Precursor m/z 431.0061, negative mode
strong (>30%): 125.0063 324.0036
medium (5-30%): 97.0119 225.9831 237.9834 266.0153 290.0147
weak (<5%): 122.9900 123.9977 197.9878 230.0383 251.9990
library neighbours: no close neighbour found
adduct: [M-H]-
candidate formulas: C17H18Cl2N2O3S2 (-0.5 ppm), C14H13ClN4O8S (-2.0 ppm), C11H20Cl2F2N2O5S2 (-5.8 ppm), C13H7F3N6O6S (+7.8 ppm); 369 CHNOPSFCl formulas within 10 ppm
formula: C17H18Cl2N2O3S2
smiles: c1(C(=O)N2CCc3c(ccc(Cl)c3Cl)C2)ccc(CCNS(C)(=O)=O)s1
instrument: Bruker timsTOF Pro 2
collision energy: 40 eV
ccs: 193.1
